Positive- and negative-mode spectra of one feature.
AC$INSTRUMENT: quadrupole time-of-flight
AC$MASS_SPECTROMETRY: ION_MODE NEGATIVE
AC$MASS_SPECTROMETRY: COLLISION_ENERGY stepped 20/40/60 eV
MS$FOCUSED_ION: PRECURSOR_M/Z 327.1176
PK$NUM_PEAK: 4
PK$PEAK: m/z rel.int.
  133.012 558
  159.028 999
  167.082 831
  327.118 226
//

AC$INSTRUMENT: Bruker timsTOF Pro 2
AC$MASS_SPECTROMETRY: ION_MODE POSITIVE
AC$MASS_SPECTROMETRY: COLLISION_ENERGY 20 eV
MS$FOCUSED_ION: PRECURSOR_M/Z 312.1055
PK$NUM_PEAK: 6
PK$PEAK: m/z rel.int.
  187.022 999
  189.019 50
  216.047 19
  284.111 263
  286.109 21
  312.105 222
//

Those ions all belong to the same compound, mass 328.1249 from 327.1176 as [M-H]-; 328.1248 from 312.1055 as [M+H-NH3]+.
- What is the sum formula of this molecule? C18H20N2O2S
- What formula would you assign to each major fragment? from the [M-H]- precursor, 167.082 C8H11N2O2-; 159.028 C10H7S-
- Output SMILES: NC(=O)C1(CNC(=O)c2sccc2-c2ccccc2)CCCC1
